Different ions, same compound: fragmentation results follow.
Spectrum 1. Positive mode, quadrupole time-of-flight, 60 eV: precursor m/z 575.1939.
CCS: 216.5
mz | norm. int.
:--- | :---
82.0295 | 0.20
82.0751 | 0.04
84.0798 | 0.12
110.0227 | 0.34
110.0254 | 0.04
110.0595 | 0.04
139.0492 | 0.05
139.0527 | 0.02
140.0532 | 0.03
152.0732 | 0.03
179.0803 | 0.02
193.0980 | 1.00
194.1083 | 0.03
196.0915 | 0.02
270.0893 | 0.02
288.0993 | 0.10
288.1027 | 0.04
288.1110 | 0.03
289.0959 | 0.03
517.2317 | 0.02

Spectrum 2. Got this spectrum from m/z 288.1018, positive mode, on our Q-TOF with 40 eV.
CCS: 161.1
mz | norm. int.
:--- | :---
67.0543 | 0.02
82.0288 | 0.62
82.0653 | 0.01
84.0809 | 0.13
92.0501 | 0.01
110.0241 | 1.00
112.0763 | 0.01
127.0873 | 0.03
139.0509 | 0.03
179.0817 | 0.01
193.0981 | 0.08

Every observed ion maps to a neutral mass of 287.0933 from 575.1939 as [2M+H]+; 287.0945 from 288.1018 as [M+H]+.
formula: C11H17N3O4S
fragments: from the [2M+H]+ precursor, 193.0980 C10H13N2O2+; 139.0492 C6H7N2O2+; 110.0227 C5H4NO2+; 84.0798 C5H10N+; 82.0295 C4H4NO+
smiles: Cc1cc(C(=O)N2CCCC(NS(C)(=O)=O)C2)on1
